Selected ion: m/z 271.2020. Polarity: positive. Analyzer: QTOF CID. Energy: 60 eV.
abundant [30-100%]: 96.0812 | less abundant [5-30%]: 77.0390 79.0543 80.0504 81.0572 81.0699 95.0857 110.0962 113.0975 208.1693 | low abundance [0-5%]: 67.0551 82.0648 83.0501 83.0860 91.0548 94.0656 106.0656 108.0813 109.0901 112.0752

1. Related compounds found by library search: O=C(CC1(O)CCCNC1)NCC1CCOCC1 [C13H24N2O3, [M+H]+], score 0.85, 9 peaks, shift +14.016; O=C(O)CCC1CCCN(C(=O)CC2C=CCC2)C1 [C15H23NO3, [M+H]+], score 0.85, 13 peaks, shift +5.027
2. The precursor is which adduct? [M+H]+
3. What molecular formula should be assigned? C14H26N2O3
4. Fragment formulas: 113.0975 C7H13O+; 96.0812 C6H10N+; 81.0572 C5H7N+; 80.0504 C5H6N+; 79.0543 C6H7+
5. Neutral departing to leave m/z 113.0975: C7H14N2O2
6. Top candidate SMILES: NC(=O)CC1(O)CCCN(CCC2CCOCC2)C1
